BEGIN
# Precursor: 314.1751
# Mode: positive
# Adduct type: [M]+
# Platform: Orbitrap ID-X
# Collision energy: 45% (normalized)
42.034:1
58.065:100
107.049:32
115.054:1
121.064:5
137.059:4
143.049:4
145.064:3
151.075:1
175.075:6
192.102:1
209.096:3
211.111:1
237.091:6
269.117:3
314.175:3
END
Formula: C19H24NO3+
Diagnostic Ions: 121.064 = methoxybenzyl, 107.049 = hydroxybenzyl, 58.065 = dimethyliminium
Class: Organoheterocyclic compounds / Isoquinolines and derivatives
Np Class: Alkaloids > Tyrosine alkaloids
Smiles: COc1cc2c(cc1O)CC[N+](C)(C)C2Cc1ccc(O)cc1
Name: Lotusine
Reported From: Nelumbo nucifera, Magnolia officinalis
